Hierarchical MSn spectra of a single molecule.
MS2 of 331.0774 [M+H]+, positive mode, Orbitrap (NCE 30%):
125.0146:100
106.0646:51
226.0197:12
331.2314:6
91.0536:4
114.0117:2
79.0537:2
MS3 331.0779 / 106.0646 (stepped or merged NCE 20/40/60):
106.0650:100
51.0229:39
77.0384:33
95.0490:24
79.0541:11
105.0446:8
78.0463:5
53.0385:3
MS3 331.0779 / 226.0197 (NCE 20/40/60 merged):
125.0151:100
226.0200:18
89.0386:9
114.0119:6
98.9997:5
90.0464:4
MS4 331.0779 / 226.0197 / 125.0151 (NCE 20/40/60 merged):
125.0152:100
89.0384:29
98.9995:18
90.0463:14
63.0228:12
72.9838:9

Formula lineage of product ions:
C16H16ClN4S+, minus C9H8ClN3S gives C7H8N+
C16H16ClN4S+, minus C7H7N gives C9H9ClN3S+, minus C2H3N3S gives C7H6Cl+
What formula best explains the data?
C16H15ClN4S
Enter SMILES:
Clc1ccccc1CSc1nncn1NCc1ccccc1
